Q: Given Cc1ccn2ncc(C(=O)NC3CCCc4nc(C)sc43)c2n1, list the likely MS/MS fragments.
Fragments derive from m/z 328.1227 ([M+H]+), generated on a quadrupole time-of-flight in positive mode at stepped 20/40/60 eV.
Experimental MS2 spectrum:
328.1232 999 C16H18N5OS+
152.0537 913 C8H10NS+
160.0514 866 C8H6N3O+
111.0272 250 C6H7S+
132.0566 88 C7H6N3+
105.0456 72
77.0397 45
177.0778 39 C8H9N4O+
78.0395 26
94.0659 26
118.0659 24
CCS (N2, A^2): 178.2
